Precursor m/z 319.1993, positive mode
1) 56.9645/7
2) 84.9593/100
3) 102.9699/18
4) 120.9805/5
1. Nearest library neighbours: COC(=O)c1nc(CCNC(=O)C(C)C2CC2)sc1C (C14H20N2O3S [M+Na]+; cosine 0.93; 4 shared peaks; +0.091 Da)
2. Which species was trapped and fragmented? [M+Na]+
3. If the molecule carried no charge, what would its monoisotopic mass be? 296.2100
4. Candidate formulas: C16H28N2O3 (+0.3 ppm), C14H30F2N2S (+1.0 ppm), C9H28N8OS (-2.0 ppm), C11H29ClN6O (+3.2 ppm), C10H29N6O2P (+3.8 ppm); 6 CHNOPSFCl formulas within 5 ppm
5. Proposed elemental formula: C16H28N2O3
6. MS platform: Orbitrap ID-X
7. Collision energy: NCE 60
